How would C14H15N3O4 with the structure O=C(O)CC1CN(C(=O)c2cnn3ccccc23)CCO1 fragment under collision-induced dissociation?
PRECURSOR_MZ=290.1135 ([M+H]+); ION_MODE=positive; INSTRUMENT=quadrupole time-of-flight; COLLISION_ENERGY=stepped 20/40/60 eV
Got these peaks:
| mz | Abund |
| ---: | ---: |
| 145.041 | 999 |
| 117.045 | 104 |
| 90.035 | 78 |
| 290.114 | 22 |
